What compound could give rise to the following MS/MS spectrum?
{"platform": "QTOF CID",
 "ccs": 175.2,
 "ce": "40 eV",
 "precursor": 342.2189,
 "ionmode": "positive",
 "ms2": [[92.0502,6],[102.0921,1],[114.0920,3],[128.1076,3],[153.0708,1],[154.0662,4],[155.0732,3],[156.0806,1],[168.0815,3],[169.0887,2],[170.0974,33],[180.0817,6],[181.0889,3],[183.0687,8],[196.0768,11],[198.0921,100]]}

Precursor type [M+H]+; M(neutral) = 342.2189 - 1.0073 = 341.2116 Da.
The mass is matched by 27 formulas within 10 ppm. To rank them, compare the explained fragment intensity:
C20H27N3O2 +3.8 ppm, 98%
C11H29FN7O2P +3.5 ppm, 91%
C10H25F2N9O2 +5.0 ppm, 85%
Since C20H27N3O2 explains more fragment intensity than any rival, it was chosen (+3.8 ppm, RDBE 9).
Key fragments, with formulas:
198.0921 C13H12NO+, loss of C7H16N2O
196.0768 C13H10NO+, loss of C7H18N2O
183.0687 C12H9NO+, loss of C8H19N2O
180.0817 C13H10N+, loss of C7H18N2O2
170.0974 C12H12N+, loss of C8H16N2O2
154.0662 C11H8N+, loss of C9H20N2O2
92.0502 C6H6N+, loss of C14H22N2O2
The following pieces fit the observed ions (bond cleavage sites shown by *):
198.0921 *Cc1cccc(OCc2ccccn2)c1
196.0768 *Cc1cccc(OCc2ccccn2)c1
183.0687 *c1cccc(OCc2ccccn2)c1
92.0502 *Cc1ccccn1
Formula C20H27N3O2 - structure n1ccccc1COc1cccc(CNCC2CN(CC)CCO2)c1.
